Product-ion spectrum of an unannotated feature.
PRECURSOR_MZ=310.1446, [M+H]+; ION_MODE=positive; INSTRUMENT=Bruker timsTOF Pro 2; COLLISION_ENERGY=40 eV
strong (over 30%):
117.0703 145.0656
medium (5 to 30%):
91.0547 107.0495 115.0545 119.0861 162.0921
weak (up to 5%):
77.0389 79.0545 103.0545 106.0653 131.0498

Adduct [M+H]+ -> M = 310.1446 - 1.0073 = 309.1373 Da
Got 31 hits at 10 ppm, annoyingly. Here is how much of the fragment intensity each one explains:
C12H19N7OS +0.5 ppm, 100%
C16H20FNO4 -1.0 ppm, 100%
C19H19NO3 +2.7 ppm, 100%
Candidate C19H19NO3 preferred (+2.7 ppm, RDBE 11); candidates such as C12H19N7OS achieve the same coverage only with more heteroatom kinds.
Product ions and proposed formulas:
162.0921 C10H12NO+, loss of C9H8O2
145.0656 C10H9O+, loss of C9H11NO2
119.0861 C9H11+, loss of C10H9NO3
117.0703 C9H9+, loss of C10H11NO3
115.0545 C9H7+, loss of C10H13NO3
91.0547 C7H7+, loss of C12H13NO3; benzyl/tropylium
79.0545 C6H7+, loss of C13H13NO3
Fragment-to-structure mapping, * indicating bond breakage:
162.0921 *NC(=O)c1cccc2c1CCC2
145.0656 *C(=O)c1cccc2c1CCC2
119.0861 *c1cccc2c1CCC2
117.0703 *c1cccc2c1CCC2
The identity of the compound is O=C(O)CC(NC(=O)c1cccc2c1CCC2)c1ccccc1, formula C19H19NO3.
